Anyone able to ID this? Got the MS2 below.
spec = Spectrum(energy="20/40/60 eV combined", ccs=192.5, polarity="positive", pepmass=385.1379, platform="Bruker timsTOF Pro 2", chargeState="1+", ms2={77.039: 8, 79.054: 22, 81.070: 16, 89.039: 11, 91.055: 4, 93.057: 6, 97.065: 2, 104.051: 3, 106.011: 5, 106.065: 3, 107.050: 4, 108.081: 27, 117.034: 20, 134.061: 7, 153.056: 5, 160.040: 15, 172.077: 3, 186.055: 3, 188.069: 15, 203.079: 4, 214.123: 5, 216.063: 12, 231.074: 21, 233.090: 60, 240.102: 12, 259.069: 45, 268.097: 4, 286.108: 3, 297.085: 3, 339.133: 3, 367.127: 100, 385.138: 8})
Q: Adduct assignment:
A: [M+H]+
Q: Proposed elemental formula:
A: C18H19F3N2O4
Q: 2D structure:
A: Cc1ccc(C(=O)NCC(F)(F)F)cc1NC(=O)C1CC=CCC1C(=O)O
